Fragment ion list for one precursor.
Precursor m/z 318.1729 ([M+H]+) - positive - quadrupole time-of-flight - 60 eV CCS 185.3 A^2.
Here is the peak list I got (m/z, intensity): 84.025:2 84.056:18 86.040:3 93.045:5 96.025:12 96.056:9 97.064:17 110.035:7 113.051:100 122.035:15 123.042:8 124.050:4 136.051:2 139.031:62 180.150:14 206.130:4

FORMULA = C16H20FN5O
SMILES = c1c(CC2CCCCC2)n[nH]c1NC(=O)Nc1ccncc1F
NAME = 3-[3-(cyclohexylmethyl)-1H-pyrazol-5-yl]-1-(3-fluoropyridin-4-yl)urea
